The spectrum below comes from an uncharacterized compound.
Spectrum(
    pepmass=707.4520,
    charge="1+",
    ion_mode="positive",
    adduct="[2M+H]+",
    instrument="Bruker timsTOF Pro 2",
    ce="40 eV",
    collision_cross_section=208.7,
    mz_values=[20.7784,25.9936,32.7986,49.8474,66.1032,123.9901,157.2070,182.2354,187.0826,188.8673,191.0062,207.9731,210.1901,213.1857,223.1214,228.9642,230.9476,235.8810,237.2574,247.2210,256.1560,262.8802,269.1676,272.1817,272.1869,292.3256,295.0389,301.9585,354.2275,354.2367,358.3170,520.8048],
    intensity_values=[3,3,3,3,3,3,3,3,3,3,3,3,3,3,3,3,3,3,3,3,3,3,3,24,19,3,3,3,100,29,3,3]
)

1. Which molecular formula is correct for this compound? C20H27N5O
2. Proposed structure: CC(C)C1N(c2cnc(C#N)cn2)CC12CCN(C(=O)C1CC1C)CC2
